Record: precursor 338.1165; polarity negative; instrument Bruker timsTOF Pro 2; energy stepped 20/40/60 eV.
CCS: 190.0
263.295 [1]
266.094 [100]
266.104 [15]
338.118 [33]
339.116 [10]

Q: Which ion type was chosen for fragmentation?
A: [M-H]-
Q: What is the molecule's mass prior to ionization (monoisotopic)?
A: 339.1237
Q: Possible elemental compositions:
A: C17H22ClNO4 (+0.1 ppm), C10H22ClN7O2S (-1.9 ppm), C16H19F2N3OS (+6.2 ppm), C10H21N5O6S (+7.4 ppm), C11H19F6N3S (+10.0 ppm); 63 CHNOPSFCl formulas within 10 ppm
Q: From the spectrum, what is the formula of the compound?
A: C17H22ClNO4
Q: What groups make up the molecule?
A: carboxylic acid; amide; benzene ring; aryl chloride
Q: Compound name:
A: 3-[1-(2-chloro-4,5-dimethylphenyl)-N-(oxan-4-yl)formamido]propanoic acid
Q: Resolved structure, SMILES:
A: C(CN(C(=O)c1cc(C)c(C)cc1Cl)C1CCOCC1)C(=O)O
